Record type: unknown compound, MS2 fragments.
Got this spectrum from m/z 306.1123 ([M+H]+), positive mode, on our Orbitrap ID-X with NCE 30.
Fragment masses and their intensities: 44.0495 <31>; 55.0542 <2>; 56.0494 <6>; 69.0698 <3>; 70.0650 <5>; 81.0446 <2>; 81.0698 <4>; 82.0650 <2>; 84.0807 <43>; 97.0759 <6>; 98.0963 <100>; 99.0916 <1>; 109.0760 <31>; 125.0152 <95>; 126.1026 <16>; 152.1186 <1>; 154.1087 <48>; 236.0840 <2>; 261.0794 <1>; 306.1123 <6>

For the [M+H]+ case the neutral comes to 306.1123 - 1.0073 = 305.1050 Da.
Mass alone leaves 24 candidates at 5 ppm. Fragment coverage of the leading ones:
C9H13F2N7O3 +0.8 ppm, 100%
C14H16ClN5O +2.2 ppm, 100%
C13H16N5O2P +2.8 ppm, 100%
C12H12FN7O2 +4.5 ppm, 100%
Coverage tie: C14H16ClN5O and C9H13F2N7O3. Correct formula C14H16ClN5O, mass error +2.2 ppm, RDBE 9.
My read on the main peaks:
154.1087 C6H12N5+, loss of C8H5ClO
125.0152 C7H6Cl+, loss of C7H11N5O; chlorobenzyl
98.0963 C6H12N+, loss of C8H5ClN4O
84.0807 C5H10N+, loss of C9H7ClN4O; tetrahydropyridinium (piperidine type)
70.0650 C4H8N+, loss of C10H9ClN4O
69.0698 C5H9+, loss of C9H8ClN5O
56.0494 C3H6N+, loss of C11H11ClN4O
44.0495 C2H6N+, loss of C12H11ClN4O
The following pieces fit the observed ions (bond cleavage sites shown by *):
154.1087 *N1CCCC(c2nn[nH]n2)C1
125.0152 *Cc1cccc(Cl)c1
84.0807 *C1CCCN(*)C1
Best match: O=C(Cc1cccc(Cl)c1)N1CCCC(c2nn[nH]n2)C1 [C14H16ClN5O]
